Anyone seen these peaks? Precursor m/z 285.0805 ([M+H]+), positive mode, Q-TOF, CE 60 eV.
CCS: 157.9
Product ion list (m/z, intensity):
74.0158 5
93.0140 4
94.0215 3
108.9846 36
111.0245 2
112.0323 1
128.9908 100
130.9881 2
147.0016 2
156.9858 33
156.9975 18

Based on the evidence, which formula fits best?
C13H14ClFN2O2
Structural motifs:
amide; benzene ring; pyrrolidine; aryl fluoride; aryl chloride
Give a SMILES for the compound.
CC1CN(C(=O)c2ccc(F)cc2Cl)CC1C(N)=O
Which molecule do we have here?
(3S,4S)-1-(2-chloro-4-fluorobenzoyl)-4-methylpyrrolidine-3-carboxamide
